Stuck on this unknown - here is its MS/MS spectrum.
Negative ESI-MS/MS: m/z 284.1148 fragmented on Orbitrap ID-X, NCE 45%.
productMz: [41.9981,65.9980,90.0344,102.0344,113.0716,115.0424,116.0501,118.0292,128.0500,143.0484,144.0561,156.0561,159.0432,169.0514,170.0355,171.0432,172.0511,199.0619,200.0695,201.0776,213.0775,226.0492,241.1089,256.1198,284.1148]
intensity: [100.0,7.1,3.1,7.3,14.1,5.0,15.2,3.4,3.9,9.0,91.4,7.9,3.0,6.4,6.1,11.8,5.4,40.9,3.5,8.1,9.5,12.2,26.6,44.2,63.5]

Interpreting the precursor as [M-H]- gives M = 284.1148 + 1.0073, i.e. 285.1221 Da.
Of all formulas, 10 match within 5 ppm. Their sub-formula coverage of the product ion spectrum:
C14H23NOS2 -0.1 ppm, 62%
C10H20FNO7 -1.1 ppm, 56%
C9H16ClN9 +1.3 ppm, 49%
C14H15N5O2 -1.7 ppm, 100%
C9H15F4N5O +2.8 ppm, 48%
C14H15N5O2 accounts for m/z 144.0561 as C8H6N3-, something the runner-up C14H23NOS2 cannot do.
Assigned: C14H15N5O2; ppm error -1.7; rings + double bonds 10.
Working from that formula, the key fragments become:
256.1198 C13H14N5O-, loss of carbon monoxide (CO)
241.1089 C13H13N4O-, loss of isocyanic acid (CHNO)
199.0619 C10H7N4O-, loss of C4H7NO
144.0561 C8H6N3-, loss of C6H8N2O2
41.9981 CNO-, loss of C13H14N4O; cyanate
Which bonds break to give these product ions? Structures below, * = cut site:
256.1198 *CN(CCCN*)C(=O)c1cn[nH]c1-c1ccncc1
241.1089 *CCCN(C*)C(=O)c1cn[nH]c1-c1ccncc1
144.0561 *c1cn[nH]c1-c1ccncc1
Hit: 4-[3-(pyridin-4-yl)-1H-pyrazole-4-carbonyl]-1,4-diazepan-2-one, C14H15N5O2, n1cc(C(=O)N2CCCNC(=O)C2)c(-c2ccncc2)[nH]1
